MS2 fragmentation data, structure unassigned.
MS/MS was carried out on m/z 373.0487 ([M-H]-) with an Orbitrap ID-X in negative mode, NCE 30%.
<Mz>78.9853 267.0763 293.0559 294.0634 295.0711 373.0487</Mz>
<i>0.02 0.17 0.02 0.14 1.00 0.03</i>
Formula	C17H14N2O6S
Name	Iguratimod
Smiles	CS(=O)(=O)Nc1cc2occ(NC=O)c(=O)c2cc1Oc1ccccc1
